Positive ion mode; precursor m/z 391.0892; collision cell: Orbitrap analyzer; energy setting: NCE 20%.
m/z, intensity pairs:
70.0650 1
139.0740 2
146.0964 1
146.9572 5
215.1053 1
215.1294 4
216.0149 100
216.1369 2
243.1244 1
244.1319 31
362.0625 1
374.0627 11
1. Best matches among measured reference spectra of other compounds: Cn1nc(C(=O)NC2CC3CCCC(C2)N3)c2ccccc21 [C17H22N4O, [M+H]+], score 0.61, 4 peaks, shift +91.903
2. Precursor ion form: [M+H]+
3. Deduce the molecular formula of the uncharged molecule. C17H18N4O3S2
4. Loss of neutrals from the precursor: H3N (ammonia) to 374.0627
5. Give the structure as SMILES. NCc1ccc(-c2noc(C3CCCN3S(=O)(=O)c3cccs3)n2)cc1
